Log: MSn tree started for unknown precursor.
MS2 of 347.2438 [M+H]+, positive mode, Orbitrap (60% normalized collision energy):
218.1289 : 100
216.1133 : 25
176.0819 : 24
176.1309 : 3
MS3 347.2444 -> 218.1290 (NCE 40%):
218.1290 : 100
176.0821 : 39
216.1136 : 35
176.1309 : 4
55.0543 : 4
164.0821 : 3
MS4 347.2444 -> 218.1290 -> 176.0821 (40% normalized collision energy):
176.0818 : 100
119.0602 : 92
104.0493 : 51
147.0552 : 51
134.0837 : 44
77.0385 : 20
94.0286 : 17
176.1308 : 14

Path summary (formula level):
C19H31N4O2+ -(C7H15NO)-> C12H16N3O+ -(C3H6)-> C9H10N3O+
Deduce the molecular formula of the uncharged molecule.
C19H30N4O2
Structure, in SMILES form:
n1c(C)cc(CNC(=O)N2CCOC(C)(CC)C2)cc1N1CCCC1
